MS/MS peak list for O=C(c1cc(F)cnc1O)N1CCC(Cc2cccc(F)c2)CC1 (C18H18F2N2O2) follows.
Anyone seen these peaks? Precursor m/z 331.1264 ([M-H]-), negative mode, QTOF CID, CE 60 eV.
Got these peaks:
m_z = [83.017, 85.010, 89.999, 109.046, 111.013, 112.020, 125.028, 203.063];
y = [13, 11, 12, 24, 16, 100, 67, 11];
ann = ["C4H2FN-", "", "C5NO-", "C7H6F-", "C5H2FNO-", "C5H3FNO-", "C6H4FNO-", "C11H8FN2O-"]
CCS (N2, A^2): 183.2
